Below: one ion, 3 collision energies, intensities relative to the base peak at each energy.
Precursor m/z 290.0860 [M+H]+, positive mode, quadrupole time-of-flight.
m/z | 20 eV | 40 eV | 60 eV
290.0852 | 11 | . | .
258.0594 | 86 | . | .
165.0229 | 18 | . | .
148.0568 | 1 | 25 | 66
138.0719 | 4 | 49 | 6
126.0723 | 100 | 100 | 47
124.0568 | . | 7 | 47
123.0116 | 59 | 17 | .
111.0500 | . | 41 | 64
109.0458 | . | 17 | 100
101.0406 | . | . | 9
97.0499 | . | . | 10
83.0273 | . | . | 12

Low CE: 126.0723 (C7H9FN+) most intense. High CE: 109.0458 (C7H6F+) most intense.
formula: C12H16FNO4S
smiles: COCCS(=O)(=O)CC(=O)Nc1cc(F)ccc1C
